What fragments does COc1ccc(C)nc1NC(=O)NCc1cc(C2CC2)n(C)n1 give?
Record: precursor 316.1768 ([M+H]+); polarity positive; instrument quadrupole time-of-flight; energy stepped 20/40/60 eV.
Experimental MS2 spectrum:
intense (> 30 %): 135.0921 [C8H11N2+],165.0661 [C8H9N2O2+]
moderate (5–30 %): 92.0499 [C6H6N+],124.0633,139.0869 [C7H11N2O+],150.0427,152.1186 [C8H14N3+]
faint (≤ 5 %): 122.0477,122.0603 [C7H8NO+]
